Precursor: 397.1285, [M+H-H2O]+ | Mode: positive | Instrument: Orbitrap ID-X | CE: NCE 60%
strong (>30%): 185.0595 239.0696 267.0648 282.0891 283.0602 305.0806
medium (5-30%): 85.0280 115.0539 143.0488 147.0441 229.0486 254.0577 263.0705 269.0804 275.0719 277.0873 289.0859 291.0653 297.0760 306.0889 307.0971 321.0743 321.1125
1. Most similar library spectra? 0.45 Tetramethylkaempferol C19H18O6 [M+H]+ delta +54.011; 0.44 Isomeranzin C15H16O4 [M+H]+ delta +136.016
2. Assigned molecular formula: C22H22O8
3. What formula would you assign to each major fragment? 283.0602 C16H11O5+, 282.0891 C17H14O4+, 267.0648 C16H11O4+
4. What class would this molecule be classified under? Lignans, neolignans and related compounds > Lignan lactones > Podophyllotoxins
5. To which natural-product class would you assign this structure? Shikimates and Phenylpropanoids > Lignans > Arylnaphthalene and aryltetralin lignans
6. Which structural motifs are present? lactone; alcohol; methoxy; benzene ring
7. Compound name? (-)-epipodophyllotoxin
8. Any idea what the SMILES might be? COc1cc(C2c3cc4c(cc3C(O)C3COC(=O)C23)OCO4)cc(OC)c1OC
9. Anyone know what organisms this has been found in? Sinopodophyllum hexandrum, Podophyllum peltatum, Dysosma pleiantha, Linum flavum, among others
